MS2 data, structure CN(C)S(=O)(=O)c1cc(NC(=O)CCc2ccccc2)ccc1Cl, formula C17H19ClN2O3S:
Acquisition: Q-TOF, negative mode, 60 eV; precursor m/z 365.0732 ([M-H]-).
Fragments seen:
63.9644 = 78
77.0400 = 23
108.0131 = 61
125.0035 = 100
131.0380 = 38
141.0026 = 19
172.0745 = 24
222.0931 = 26
CCS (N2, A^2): 187.2
